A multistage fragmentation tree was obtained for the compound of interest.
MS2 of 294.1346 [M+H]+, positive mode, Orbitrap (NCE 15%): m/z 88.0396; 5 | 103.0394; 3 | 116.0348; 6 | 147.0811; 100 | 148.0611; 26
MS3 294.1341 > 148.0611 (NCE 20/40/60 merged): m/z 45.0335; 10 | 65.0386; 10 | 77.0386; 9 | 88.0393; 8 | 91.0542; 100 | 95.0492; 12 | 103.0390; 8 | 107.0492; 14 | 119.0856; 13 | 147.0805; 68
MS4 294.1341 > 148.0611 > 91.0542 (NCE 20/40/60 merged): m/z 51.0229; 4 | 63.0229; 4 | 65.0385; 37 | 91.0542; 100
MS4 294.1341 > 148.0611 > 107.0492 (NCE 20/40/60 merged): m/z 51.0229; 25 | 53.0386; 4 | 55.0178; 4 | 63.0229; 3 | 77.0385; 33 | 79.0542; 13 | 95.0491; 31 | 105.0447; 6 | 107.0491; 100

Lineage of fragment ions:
C15H20NO5+ -(C10H10O)-> C5H10NO4+
{"formula": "C15H19NO5", "smiles": "COC(=O)COCC(=O)NC1CC(C)Oc2ccccc21"}
